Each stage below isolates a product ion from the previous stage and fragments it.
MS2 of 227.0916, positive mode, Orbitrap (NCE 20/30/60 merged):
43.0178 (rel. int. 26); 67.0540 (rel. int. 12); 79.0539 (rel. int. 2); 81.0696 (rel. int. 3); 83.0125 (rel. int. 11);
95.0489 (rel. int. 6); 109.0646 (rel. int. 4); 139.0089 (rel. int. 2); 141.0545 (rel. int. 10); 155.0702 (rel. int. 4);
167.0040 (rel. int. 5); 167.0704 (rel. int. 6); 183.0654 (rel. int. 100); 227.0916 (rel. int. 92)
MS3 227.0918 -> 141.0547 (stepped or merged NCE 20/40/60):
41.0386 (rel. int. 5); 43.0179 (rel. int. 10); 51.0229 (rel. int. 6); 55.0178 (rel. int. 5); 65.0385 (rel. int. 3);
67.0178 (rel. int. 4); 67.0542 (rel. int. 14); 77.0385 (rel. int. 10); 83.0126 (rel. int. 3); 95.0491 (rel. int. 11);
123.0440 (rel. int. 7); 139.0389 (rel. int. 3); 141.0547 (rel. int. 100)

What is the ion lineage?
C11H15O5+ -(C4H6O2)-> C7H9O3+
{"adduct": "[M+H]+", "formula": "C11H14O5", "smiles": "Cc1c(O)c2c(oc1=O)C(C)(O)C(C)OC2", "name": "4,8-Dihydroxy-3,7,8-trimethyl-5,7-dihydropyrano(4,3-b)pyran-2-one"}
